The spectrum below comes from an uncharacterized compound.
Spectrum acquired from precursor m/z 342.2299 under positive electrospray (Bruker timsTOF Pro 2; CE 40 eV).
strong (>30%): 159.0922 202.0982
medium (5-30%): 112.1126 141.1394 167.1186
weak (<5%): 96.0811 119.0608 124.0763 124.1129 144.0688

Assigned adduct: [M+H]+. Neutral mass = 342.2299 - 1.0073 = 341.2226 Da.
For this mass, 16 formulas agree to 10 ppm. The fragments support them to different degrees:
C16H28FN5O2 -0.2 ppm, 28%
C11H29ClFN9 +2.3 ppm, 32%
C19H27N5O +3.1 ppm, 100%
Alternative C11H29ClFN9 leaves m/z 167.1186 unexplained; C19H27N5O annotates it as C9H15N2O+.
C19H27N5O (+3.1 ppm, RDBE 9) gives the best fit to the product ions.
Can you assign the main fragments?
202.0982 C11H12N3O+, loss of C8H16N2
167.1186 C9H15N2O+, loss of C10H13N3
159.0922 C10H11N2+, loss of C9H17N3O
141.1394 C8H17N2+, loss of C11H11N3O
124.1129 C8H14N+, loss of C11H14N4O
124.0763 C7H10NO+, loss of C12H18N4
112.1126 C7H14N+, loss of C12H14N4O
96.0811 C6H10N+, loss of C13H18N4O
Proposed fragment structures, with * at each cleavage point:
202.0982 *C(=O)NCCc1nn(C)c2ccccc12
167.1186 *C(=O)N1CCC2(CCN(C)C2)C1
159.0922 *CCc1nn(C)c2ccccc12
141.1394 *N1CCC2(CCN(C)C2)C1
Structure: n1c(CCNC(=O)N2CCC3(CCN(C)C3)C2)c2ccccc2n1C (C19H27N5O).
